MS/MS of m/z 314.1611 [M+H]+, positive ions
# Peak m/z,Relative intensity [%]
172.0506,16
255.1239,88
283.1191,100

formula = C16H19N5O2
smiles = CNC(=O)C1CCCCN1C(=O)c1cccc(-c2ncn[nH]2)c1
instrument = Orbitrap ID-X
collision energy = NCE 15
